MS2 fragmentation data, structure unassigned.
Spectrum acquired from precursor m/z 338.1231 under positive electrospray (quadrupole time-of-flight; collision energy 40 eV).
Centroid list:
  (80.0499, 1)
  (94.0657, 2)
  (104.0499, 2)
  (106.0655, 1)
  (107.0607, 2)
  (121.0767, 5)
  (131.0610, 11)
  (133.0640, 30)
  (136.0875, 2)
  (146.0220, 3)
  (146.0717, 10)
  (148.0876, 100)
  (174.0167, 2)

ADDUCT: [M+H]+
FORMULA: C15H14F3N5O
NAME: 6-{1-[5-(trifluoromethyl)pyridine-2-carbonyl]pyrrolidin-2-yl}pyridazin-3-amine
SMILES: Nc1ccc(C2CCCN2C(=O)c2ccc(C(F)(F)F)cn2)nn1
